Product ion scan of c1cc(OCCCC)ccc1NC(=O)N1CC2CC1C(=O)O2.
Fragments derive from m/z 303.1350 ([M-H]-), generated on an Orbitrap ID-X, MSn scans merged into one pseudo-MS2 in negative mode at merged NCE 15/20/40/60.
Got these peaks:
mz,intensity,formula
78.0349,15,C5H4N-
106.0299,14,C6H4NO-
107.0378,5,C6H5NO-
112.0399,63,C5H6NO2-
134.0247,70,C7H4NO2-
135.0326,45,C7H5NO2-
161.0480,100,C9H7NO2-
189.0430,19,
192.1024,9,C11H14NO2-
218.1181,23,C13H16NO2-
246.1129,7,C14H16NO3-
303.1325,11,
